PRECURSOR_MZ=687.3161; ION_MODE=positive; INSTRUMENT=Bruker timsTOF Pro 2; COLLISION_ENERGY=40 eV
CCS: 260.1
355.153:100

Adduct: [2M+Na]+
Formula: C20H20N4O
